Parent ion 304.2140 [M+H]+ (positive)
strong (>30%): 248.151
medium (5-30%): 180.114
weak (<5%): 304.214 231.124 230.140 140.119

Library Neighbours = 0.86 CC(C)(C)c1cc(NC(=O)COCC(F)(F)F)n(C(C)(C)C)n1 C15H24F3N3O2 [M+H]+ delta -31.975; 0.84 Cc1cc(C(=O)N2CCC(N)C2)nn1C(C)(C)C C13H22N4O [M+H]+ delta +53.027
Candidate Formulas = C13H26FN5O2 (-1.1 ppm), C16H25N5O (+2.7 ppm), C14H30N3O2P (-2.8 ppm), C11H25F4N5 (+7.0 ppm), C13H29N5OS (-8.4 ppm); 8 CHNOPSFCl formulas within 10 ppm
Formula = C16H25N5O
Precursor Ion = C16H26N5O+
Smiles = CC(C)(C)c1cc(NC(=O)Cn2cccn2)n(C(C)(C)C)n1
Instrument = Bruker timsTOF Pro 2
Collision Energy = 20 eV
Ccs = 175.2
